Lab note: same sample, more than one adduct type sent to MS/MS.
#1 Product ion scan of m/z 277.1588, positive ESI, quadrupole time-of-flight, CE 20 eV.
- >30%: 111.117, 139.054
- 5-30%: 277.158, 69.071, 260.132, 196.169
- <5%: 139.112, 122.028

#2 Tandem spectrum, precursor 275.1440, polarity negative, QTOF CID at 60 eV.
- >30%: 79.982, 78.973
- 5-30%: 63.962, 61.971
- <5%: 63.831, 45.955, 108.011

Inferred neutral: 276.1515 from 277.1588 as [M+H]+, 276.1513 from 275.1440 as [M-H]-
Identify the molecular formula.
C12H24N2O3S
What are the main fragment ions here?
from the [M+H]+ precursor, 260.132 C12H22NO3S+, 196.169 C12H22NO+, 139.112 C9H15O+, 111.117 C8H15+, 69.071 C5H9+
Tentative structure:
CCC1CCC(C(=O)NCC(C)S(N)(=O)=O)CC1
